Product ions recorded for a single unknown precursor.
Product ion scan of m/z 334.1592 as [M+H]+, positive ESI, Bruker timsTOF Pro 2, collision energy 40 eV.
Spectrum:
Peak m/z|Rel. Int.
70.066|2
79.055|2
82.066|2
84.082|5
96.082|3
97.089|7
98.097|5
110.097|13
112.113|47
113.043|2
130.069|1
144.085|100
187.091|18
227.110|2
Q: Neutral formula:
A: C17H23N3O2S
Q: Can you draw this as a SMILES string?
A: c1(COc2cccc(C)c2)nnc(SCC2CCCN(C)C2)o1
